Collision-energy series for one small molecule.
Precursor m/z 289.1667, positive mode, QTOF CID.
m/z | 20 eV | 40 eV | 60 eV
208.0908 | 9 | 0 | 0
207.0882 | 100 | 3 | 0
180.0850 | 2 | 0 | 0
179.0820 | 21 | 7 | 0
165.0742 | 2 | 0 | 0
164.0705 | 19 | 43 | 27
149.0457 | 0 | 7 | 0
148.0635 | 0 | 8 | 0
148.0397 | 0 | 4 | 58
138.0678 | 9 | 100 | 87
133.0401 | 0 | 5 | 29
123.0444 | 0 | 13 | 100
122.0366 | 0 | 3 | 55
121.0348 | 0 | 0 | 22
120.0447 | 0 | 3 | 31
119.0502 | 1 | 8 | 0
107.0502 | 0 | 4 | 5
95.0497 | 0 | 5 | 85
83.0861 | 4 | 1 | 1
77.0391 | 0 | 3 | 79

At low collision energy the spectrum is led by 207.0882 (C9H11N4O2+); at high energy, 123.0444 (C7H7O2+) takes over.
{"adduct": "[M+H]+", "fragments": "207.0882 C9H11N4O2+; 123.0444 C7H7O2+; 95.0497 C6H7O+; 77.0391 C6H5+", "formula": "C15H20N4O2", "name": "5-(3,4-dimethoxyphenyl)-2-[(1-methylcyclobutyl)methyl]-2H-1,2,3,4-tetrazole", "smiles": "c1c(-c2nnn(CC3(C)CCC3)n2)ccc(OC)c1OC"}
